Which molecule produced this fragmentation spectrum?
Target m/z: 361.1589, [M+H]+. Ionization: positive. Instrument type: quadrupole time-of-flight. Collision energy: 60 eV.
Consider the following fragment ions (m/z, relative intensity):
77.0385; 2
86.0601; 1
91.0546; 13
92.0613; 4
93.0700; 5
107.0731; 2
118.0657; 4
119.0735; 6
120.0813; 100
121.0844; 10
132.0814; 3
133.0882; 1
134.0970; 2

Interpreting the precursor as [M+H]+ gives M = 361.1589 - 1.0073, i.e. 360.1516 Da.
Of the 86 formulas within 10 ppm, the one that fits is C19H24N2O3S (+2.4 ppm, RDBE 9).
Can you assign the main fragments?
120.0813 C8H10N+, loss of C11H15NO3S
119.0735 C8H9N+, loss of C11H16NO3S
118.0657 C8H8N+, loss of C11H17NO3S
93.0700 C7H9+, loss of C12H16N2O3S
91.0546 C7H7+, loss of C12H18N2O3S
Structural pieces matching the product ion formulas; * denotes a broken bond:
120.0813 *CN(*)c1ccc(C)cc1
119.0735 *CN(*)c1ccc(C)cc1
118.0657 *CN(*)c1ccc(C)cc1
93.0700 *c1ccc(C)cc1
This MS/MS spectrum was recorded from CCCNC(=O)CCN(c1ccc(C)cc1)S(=O)(=O)c1ccccc1, which has the formula C19H24N2O3S.
